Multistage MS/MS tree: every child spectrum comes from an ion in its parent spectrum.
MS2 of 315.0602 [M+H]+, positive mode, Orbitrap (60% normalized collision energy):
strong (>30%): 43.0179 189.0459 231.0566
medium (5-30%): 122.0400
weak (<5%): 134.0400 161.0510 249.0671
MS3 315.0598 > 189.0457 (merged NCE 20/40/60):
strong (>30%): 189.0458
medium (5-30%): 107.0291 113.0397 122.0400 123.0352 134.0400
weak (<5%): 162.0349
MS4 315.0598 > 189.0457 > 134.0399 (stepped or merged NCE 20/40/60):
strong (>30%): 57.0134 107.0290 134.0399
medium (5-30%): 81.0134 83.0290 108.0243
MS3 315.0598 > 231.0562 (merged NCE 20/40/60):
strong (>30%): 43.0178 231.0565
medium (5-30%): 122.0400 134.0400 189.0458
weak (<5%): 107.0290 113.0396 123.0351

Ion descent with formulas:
C16H12FN2O2S+ -(C6H6OS)-> C10H6FN2O+ -(C2HNO)-> C8H5FN+
C16H12FN2O2S+ -(C4H4S)-> C12H8FN2O2+
{"formula": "C16H11FN2O2S", "smiles": "CC(=O)c1nn(-c2ccc(F)cc2)cc1C(=O)c1cccs1"}
